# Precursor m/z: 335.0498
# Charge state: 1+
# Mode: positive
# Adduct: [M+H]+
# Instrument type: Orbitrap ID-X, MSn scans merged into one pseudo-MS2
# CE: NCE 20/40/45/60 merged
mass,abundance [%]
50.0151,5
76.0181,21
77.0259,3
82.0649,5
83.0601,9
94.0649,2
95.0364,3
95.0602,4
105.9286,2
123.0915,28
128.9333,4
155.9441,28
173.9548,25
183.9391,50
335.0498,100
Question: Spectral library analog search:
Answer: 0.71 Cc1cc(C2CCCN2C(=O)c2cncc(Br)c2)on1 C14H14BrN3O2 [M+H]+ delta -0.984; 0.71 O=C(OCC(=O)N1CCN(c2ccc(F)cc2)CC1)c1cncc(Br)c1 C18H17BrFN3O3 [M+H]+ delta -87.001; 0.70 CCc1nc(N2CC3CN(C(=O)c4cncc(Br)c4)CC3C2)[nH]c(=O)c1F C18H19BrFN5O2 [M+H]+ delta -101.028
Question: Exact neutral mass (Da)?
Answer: 334.0429
Question: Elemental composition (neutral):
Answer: C14H15BrN4O
Question: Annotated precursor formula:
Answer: C14H16BrN4O+
Question: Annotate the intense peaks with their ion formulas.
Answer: 183.9391 C6H3BrNO+, 155.9441 C5H3BrN+, 123.0915 C7H11N2+
Question: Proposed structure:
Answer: Cc1nccn1CC1CN(C(=O)c2cncc(Br)c2)C1
